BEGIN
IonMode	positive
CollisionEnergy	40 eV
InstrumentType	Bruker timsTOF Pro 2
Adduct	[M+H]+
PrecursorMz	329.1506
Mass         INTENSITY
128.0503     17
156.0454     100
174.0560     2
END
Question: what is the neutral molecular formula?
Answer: C18H20N2O4
Question: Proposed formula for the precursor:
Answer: C18H21N2O4+
Question: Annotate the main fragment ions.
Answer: 156.0454 C10H6NO+, 128.0503 C9H6N+
Question: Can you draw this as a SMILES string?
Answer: COCC1(C(=O)O)CCCN(C(=O)c2cccc3cccnc23)C1
